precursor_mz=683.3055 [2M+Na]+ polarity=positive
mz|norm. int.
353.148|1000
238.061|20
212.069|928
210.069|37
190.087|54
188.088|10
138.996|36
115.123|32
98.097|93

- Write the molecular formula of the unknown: C18H22N2O4
- Annotate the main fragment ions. 353.148 C18H22N2NaO4+, 212.069 C11H11NNaO2+, 98.097 C6H12N+
- Notes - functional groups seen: amide; lactam; alcohol; benzene ring
- Inferred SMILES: C1(O)(C2CC2)CN(C(=O)C(C)(O)CN2Cc3ccccc3C2=O)C1
- MS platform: Bruker timsTOF Pro 2
- Energy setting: 60 eV
- Collision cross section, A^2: 254.6
